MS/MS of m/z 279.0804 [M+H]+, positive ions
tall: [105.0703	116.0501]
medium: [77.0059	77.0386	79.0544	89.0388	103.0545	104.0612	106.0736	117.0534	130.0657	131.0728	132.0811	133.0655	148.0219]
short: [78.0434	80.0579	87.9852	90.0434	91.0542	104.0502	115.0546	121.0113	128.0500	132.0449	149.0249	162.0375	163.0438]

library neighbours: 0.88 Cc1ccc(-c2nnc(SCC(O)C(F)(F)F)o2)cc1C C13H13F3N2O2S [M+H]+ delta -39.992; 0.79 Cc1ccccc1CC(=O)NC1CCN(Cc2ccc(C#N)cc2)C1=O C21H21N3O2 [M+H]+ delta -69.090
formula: C13H14N2O3S
precursor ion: C13H15N2O3S+
diagnostic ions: 77.0386 = phenyl
smiles: COC(=O)CSc1nnc(-c2ccc(C)c(C)c2)o1
instrument: Bruker timsTOF Pro 2
collision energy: 60 eV
ccs: 162.5
